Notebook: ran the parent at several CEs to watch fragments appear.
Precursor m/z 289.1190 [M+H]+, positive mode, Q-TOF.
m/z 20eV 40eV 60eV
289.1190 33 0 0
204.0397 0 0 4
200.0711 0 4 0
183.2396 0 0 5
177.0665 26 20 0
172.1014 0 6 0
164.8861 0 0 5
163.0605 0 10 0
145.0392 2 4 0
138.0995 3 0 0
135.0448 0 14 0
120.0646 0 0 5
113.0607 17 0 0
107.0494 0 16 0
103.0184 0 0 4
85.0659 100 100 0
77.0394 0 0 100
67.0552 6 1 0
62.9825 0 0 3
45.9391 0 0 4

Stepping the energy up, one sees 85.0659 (C5H9O+) lose its lead to 77.0394 (C6H5+).
formula	C15H16N2O4
smiles	c1cc(C(=O)OC)ccc1-c1noc(C2CCOCC2)n1
